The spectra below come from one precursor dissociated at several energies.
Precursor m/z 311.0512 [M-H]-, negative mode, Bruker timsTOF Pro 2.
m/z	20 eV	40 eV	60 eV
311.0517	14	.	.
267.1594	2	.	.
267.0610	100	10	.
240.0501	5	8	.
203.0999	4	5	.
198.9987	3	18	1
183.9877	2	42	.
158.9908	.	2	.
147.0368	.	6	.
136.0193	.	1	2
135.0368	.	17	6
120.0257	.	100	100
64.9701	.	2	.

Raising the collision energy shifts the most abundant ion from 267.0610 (C12H12FN2O2S-) to 120.0257 (C7H3FN-).
Which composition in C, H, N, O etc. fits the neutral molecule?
C13H13FN2O4S
Candidate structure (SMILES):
CC1(C(=O)O)CCN(S(=O)(=O)c2ccc(F)cc2C#N)C1
